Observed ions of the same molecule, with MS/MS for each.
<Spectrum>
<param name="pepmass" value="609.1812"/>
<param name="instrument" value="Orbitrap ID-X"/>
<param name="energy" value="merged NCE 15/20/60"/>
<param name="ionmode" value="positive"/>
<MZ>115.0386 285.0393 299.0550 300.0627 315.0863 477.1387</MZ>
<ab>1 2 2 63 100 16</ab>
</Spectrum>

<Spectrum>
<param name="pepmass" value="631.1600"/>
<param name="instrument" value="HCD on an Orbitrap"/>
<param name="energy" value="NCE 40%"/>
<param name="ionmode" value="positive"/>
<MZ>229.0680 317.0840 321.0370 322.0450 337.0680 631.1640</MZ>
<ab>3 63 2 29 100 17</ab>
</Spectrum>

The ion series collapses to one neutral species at 608.1739 from 609.1812 as [M+H]+; 608.1708 from 631.1600 as [M+Na]+.
- What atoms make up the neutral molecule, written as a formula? C28H32O15
- Major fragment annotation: from the [M+Na]+ precursor, 337.0680 C17H14NaO6+; 322.0450 C16H11NaO6+; 317.0840 C11H18NaO9+
- Which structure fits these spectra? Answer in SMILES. OC1C(OCC2OC(Oc3cc4occ(-c5ccc(OC)cc5)c(=O)c4c(O)c3OC)C(O)C(O)C2O)OCC(O)C1O
- What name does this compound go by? Kakkalide
